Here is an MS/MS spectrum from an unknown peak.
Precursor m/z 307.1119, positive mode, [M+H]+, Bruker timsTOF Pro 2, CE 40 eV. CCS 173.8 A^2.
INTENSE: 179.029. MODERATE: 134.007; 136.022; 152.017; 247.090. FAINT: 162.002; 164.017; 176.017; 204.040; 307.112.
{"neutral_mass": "306.1038", "precursor_ion": "C15H19N2O3S+", "fragments": "247.090 C13H15N2OS+; 179.029 C8H7N2OS+; 162.002 C8H4NOS+; 136.022 C7H6NS+; 134.007 C7H4NS+", "neutral_losses": "C2H4O2 (acetic acid) to 247.090", "formula": "C15H18N2O3S", "rdbe": "8", "groups": "carboxylic acid; amide; pyridine; thiophene", "smiles": "CC(C)C(C)(CC(=O)O)NC(=O)c1cnc2ccsc2c1"}
